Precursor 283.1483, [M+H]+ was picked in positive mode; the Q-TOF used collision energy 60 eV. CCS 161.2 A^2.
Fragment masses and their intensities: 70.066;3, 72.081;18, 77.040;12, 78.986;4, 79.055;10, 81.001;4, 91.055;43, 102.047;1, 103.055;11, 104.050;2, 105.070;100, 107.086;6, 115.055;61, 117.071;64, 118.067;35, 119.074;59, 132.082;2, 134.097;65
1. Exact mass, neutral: 282.1402
2. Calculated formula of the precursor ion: C14H23N2O2S+
3. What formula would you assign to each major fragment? 134.097 C9H12N+; 119.074 C8H9N+; 117.071 C9H9+; 115.055 C9H7+; 105.070 C8H9+
4. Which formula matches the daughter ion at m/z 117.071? C9H9+
5. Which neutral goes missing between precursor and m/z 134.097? C5H11NO2S
6. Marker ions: 91.055 = benzyl/tropylium; 77.040 = phenyl
7. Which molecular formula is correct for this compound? C14H22N2O2S
8. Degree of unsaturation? 5
9. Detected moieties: tertiary amine, sulfonamide, benzene ring
10. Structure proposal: CC(C)(CNS(C)(=O)=O)N1CCc2ccccc2C1
